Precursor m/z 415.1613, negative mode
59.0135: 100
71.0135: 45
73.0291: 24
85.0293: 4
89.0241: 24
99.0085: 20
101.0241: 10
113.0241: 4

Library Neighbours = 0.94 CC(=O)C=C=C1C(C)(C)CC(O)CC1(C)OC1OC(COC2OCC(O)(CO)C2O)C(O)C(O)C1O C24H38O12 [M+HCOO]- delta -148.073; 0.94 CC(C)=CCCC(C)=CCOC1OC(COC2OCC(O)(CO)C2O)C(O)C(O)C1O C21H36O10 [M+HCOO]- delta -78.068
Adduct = [M-H]-
Formula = C19H28O10
Fragments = 113.0241 C5H5O3-, 101.0241 C4H5O3-, 99.0085 C4H3O3-, 89.0241 C3H5O3-, 85.0293 C4H5O2-, 73.0291 C3H5O2-, 71.0135 C3H3O2-, 59.0135 C2H3O2-
Np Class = Shikimates and Phenylpropanoids > Phenylethanoids (C6-C2)
Smiles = c1cccc(CCOC2OC(COC3OCC(O)(CO)C3O)C(O)C(O)C2O)c1
Name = Icariside D1
Reported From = Atractylodes lancea, Atractylodes japonica, Helichrysum arenarium
Instrument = Orbitrap ID-X
Collision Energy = 60% (normalized)
